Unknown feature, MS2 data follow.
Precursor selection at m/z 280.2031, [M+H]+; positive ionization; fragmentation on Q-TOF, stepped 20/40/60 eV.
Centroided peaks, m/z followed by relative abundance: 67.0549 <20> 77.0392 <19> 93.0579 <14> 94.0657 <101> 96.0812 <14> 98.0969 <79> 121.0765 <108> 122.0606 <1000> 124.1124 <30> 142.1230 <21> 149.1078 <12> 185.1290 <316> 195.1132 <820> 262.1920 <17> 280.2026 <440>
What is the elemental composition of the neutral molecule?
C15H25N3O2
SMILES:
Cc1ccc(C(=O)NC(CO)CN2CCCCC2)n1C
Name:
N-[1-hydroxy-3-(piperidin-1-yl)propan-2-yl]-1,5-dimethyl-1H-pyrrole-2-carboxamide
